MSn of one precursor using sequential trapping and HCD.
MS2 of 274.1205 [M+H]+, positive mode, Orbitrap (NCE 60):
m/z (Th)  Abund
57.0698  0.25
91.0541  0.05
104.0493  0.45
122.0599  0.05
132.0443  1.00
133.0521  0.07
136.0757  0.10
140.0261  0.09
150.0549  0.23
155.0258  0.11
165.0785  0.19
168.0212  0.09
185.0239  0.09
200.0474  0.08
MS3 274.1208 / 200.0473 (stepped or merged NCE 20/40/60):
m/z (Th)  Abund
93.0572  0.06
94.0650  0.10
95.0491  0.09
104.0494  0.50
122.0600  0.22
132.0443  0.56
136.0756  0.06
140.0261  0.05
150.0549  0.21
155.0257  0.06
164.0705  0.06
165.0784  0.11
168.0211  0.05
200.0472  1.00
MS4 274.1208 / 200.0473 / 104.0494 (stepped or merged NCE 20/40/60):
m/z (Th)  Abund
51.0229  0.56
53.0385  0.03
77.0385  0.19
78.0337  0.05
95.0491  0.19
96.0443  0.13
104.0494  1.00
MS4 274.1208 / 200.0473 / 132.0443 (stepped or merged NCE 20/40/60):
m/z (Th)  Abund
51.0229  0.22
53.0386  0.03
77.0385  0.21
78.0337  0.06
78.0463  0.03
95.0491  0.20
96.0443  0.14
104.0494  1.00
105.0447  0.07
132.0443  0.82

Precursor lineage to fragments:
C13H21ClNO3+, minus C4H10O gives C9H11ClNO2+, minus CH5ClO gives C8H6NO+
1. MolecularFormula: C13H20ClNO3
2. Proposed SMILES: COc1c(O)ccc(C(O)CNC(C)(C)C)c1Cl
